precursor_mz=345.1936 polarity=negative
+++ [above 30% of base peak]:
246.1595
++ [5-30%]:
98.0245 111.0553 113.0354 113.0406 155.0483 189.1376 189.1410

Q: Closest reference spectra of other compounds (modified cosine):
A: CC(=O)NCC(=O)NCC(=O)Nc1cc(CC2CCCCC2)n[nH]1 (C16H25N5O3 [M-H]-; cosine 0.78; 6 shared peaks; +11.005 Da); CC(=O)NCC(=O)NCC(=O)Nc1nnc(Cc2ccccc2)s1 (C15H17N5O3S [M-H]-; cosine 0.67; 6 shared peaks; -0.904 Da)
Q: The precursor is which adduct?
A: [M-H]-
Q: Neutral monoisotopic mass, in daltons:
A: 346.2005
Q: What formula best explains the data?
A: C18H26N4O3
Q: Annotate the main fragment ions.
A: 189.1410 C12H17N2-, 113.0406 C9H5-, 113.0354 C4H5N2O2-, 111.0553 C5H7N2O-, 98.0245 C4H4NO2-
Q: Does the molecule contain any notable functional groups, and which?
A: amide, aniline nitrogen, benzene ring
Q: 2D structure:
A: CC(=O)NCC(=O)NCC(=O)Nc1cccc(N2CCCCCC2)c1
Q: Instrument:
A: Bruker timsTOF Pro 2
Q: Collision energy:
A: 40 eV
Q: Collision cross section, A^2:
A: 199.5
